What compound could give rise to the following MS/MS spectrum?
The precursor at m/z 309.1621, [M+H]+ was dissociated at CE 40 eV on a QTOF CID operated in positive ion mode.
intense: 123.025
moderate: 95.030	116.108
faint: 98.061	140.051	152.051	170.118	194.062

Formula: C16H21FN2O3
Groups: amide, benzene ring, aryl fluoride
Smiles: c1cc(F)ccc1C(=O)NCCC(=O)N1CCOCCC1C
Name: 4-fluoro-N-[3-(5-methyl-1,4-oxazepan-4-yl)-3-oxopropyl]benzamide
